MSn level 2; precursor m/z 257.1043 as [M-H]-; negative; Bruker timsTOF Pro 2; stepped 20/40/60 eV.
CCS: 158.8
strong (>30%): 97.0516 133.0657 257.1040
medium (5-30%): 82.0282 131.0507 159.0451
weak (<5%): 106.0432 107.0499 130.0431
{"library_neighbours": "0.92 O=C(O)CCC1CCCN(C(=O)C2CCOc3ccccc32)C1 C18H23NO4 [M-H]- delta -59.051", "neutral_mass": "258.1117", "candidate_formulas": "C13H14N4O2 (-0.4 ppm), C10H18ClF3N2 (+2.0 ppm), C7H16F2N4O4 (-9.2 ppm); 17 CHNOPSFCl formulas within 10 ppm", "formula": "C13H14N4O2", "groups": "amide; benzene ring", "smiles": "Cn1ncnc1NC(=O)C1CCOc2ccccc21"}
